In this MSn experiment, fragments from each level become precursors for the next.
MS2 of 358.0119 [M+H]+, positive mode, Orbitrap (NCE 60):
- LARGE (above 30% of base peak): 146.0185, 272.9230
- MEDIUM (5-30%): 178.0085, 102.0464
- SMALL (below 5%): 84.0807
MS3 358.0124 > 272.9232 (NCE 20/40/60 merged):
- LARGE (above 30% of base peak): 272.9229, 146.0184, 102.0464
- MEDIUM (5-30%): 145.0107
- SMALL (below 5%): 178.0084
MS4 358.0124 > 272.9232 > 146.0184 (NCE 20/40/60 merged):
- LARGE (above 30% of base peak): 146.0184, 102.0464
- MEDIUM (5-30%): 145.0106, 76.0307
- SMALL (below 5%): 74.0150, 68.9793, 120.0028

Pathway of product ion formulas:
C14H17INS+ -(C5H11N)-> C9H6IS+ -(I)-> C9H6S+
Q: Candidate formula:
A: C14H16INS
Q: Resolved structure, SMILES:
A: Ic1ccc2scc(CN3CCCCC3)c2c1
Q: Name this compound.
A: 1-[(5-iodo-1-benzothiophen-3-yl)methyl]piperidine
